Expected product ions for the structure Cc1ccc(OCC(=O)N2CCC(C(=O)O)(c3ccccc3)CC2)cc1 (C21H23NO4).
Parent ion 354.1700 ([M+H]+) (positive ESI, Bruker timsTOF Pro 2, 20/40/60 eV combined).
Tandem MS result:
Intense [> 30 %]: 354.171 [C21H24NO4+], 187.100 [C12H13NO+], 308.165 [C20H22NO2+]
Moderate [5–30 %]: 91.055 [C7H7+], 121.065 [C8H9O+], 158.097 [C11H12N+], 143.085 [C11H11+], 218.118 [C13H16NO2+], 160.112 [C11H14N+], 103.055 [C8H7+], 144.083 [C10H10N+], 206.118 [C12H16NO2+], 93.070 [C7H9+], 128.063 [C10H8+], 115.055 [C9H7+]
Collision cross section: 191.2
